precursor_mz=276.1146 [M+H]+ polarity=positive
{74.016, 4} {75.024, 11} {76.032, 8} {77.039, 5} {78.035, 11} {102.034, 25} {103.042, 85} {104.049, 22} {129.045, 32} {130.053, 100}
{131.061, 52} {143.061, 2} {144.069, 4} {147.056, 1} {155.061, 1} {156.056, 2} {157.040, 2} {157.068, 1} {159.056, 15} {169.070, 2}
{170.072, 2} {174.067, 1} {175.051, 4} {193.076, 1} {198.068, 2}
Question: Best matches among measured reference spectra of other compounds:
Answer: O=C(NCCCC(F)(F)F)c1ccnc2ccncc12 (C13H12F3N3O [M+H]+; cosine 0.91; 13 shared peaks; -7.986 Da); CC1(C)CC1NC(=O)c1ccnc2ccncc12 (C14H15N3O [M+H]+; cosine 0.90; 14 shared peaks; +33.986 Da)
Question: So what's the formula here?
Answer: C14H14FN3O2
Question: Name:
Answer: [(2S,4S)-4-fluoro-1-(1,6-naphthyridine-4-carbonyl)pyrrolidin-2-yl]methanol
Question: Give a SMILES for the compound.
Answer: O=C(c1ccnc2ccncc12)N1CC(F)CC1CO
Question: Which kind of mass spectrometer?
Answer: Bruker timsTOF Pro 2
Question: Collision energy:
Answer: 60 eV
Question: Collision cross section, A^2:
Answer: 159.9
